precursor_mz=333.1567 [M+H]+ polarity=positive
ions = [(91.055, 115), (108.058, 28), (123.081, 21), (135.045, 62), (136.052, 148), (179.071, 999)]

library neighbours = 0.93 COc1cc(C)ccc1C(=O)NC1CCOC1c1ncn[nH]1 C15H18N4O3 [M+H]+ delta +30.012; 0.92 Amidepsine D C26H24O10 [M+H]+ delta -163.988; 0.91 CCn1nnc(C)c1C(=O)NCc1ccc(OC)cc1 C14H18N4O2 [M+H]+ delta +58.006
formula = C16H20N4O4
diagnostic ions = 135.045 = methylenedioxybenzyl or methoxybenzoyl
groups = amide; methoxy; benzene ring
smiles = COc1ccc(C(=O)NC2CCOC2c2ncn[nH]2)c(C)c1OC
instrument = Bruker timsTOF Pro 2
collision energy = stepped 20/40/60 eV
ccs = 179.8
